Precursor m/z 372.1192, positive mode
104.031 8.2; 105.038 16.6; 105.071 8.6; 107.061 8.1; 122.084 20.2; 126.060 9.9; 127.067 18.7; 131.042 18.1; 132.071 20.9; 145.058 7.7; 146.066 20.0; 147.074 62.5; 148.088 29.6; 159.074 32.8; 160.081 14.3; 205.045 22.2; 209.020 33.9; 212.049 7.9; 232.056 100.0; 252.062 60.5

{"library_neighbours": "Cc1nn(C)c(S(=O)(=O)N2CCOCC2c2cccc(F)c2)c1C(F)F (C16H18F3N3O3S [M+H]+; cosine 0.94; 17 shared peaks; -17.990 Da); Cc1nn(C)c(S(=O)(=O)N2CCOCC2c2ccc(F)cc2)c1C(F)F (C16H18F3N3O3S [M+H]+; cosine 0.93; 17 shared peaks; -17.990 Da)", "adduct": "[M+H]+", "formula": "C16H19F2N3O3S", "smiles": "Cc1nn(C)c(S(=O)(=O)N2CCOCC2c2ccccc2)c1C(F)F", "name": "4-{[4-(difluoromethyl)-1,3-dimethyl-1H-pyrazol-5-yl]sulfonyl}-3-phenylmorpholine", "instrument": "Bruker timsTOF Pro 2", "collision_energy": "40 eV", "ccs": "172.1"}
